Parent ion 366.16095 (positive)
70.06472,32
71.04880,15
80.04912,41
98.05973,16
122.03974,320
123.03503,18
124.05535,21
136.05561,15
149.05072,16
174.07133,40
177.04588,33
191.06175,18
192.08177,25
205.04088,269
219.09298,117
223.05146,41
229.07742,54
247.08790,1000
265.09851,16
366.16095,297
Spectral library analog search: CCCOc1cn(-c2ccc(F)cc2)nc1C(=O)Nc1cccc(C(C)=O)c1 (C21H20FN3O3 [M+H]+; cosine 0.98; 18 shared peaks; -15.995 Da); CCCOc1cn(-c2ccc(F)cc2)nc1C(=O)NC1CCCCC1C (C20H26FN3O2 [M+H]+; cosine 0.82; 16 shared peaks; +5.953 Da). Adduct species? [M+H]+. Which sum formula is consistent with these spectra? C21H20FN3O2. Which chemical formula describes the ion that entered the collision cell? C21H21FN3O2+. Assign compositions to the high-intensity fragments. 247.08790 C13H12FN2O2+, 229.07742 C13H10FN2O+, 219.09298 C12H12FN2O+, 205.04088 C10H6FN2O2+, 177.04588 C9H6FN2O+. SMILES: c1(-n2cc(OCCC)c(C(=O)N3CCc4ccccc43)n2)ccc(F)cc1. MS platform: Orbitrap ID-X. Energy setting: NCE 20/30/60 merged.
